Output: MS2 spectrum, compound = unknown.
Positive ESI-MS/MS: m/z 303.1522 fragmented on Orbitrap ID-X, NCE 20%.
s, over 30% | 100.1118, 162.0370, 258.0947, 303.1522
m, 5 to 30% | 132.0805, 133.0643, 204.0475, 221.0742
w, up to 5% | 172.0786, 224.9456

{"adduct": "[M+H]+", "formula": "C17H22N2OS", "groups": "amide, thioether, benzene ring, indole", "smiles": "Cn1cc(SCC(=O)NC2CCCCC2)c2ccccc21"}
